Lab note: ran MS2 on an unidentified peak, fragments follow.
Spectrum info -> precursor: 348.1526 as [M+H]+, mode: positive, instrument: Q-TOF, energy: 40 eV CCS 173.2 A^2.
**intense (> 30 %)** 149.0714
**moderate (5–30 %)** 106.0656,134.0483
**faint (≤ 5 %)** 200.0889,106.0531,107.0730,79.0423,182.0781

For [M+H]+ the neutral molecule weighs 348.1526 - 1.0073 = 347.1453.
61 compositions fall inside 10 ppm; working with C18H19F2N3O2 (+2.3 ppm; RDBE 10).
Fragment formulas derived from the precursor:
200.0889 C10H12F2NO+, loss of C8H8N2O
149.0714 C8H9N2O+, loss of C10H11F2NO
106.0656 C7H8N+, loss of C11H12F2N2O2
106.0531 C6H6N2+, loss of C12H14F2NO2
Substructures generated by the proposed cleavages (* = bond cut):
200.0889 *N1CCOC(c2ccc(F)c(F)c2)C1
149.0714 *C(=O)NC(C)c1cccnc1
106.0656 *C(C)c1cccnc1
106.0531 *NC(*)c1cccnc1
Everything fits c1ncccc1C(C)NC(=O)N1CCOC(c2ccc(F)c(F)c2)C1, a C18H19F2N3O2 molecule.
